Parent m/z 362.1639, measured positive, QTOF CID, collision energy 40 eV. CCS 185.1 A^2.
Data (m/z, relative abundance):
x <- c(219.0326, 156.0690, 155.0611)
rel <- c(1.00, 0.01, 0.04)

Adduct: [M+H]+
Formula: C19H24ClN3O2
Precursor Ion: C19H25ClN3O2+
Fragments: 219.0326 C11H8ClN2O+, 155.0611 C10H7N2+
Smiles: CCOCC1CCCN(C(=O)c2nn(-c3ccccc3Cl)cc2C)C1
Name: 1-[1-(2-chlorophenyl)-4-methyl-1H-pyrazole-3-carbonyl]-3-(ethoxymethyl)piperidine
